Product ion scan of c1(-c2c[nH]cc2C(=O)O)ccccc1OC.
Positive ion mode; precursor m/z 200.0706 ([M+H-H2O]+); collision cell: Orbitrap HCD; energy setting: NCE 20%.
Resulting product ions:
m/z (Th),intensity,label
144.0808,4,C10H10N+
145.0648,2,
155.0490,3,C11H7O+
172.0757,22,C11H10NO+
185.0471,60,C11H7NO2+
200.0706,100,C12H10NO2+
